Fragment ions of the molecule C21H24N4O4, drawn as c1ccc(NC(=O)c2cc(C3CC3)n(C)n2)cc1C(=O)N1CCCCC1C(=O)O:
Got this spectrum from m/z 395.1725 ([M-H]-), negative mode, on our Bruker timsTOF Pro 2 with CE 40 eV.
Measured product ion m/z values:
m/z 110.0612 intensité 7 "C6H8NO-"
m/z 121.0767 intensité 25 "C7H9N2-"
m/z 227.0839 intensité 4 "C13H11N2O2-"
m/z 229.0994 intensité 3 "C13H13N2O2-"
m/z 238.0986 intensité 4 "C14H12N3O-"
m/z 323.1882 intensité 4 "C19H23N4O-"
m/z 349.1689 intensité 100 "C20H21N4O2-"
m/z 351.1841 intensité 57 "C20H23N4O2-"
